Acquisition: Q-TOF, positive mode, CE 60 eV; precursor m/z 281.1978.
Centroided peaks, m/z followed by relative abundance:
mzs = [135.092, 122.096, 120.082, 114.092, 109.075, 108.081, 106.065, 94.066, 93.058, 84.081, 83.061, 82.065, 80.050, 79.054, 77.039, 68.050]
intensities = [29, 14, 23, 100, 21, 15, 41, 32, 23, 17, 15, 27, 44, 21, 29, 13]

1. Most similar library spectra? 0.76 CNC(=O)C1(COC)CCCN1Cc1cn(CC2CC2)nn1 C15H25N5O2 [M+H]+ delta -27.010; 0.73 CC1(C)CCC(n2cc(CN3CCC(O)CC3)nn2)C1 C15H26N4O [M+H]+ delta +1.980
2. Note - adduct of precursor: [M+H]+
3. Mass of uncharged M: 280.1899
4. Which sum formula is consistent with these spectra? C14H24N4O2
5. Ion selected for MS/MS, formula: C14H25N4O2+
6. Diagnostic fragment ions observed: 84.081 = tetrahydropyridinium (piperidine type)
7. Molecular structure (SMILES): CCC1(Cn2cc(CN3CCC(O)CC3)nn2)COC1
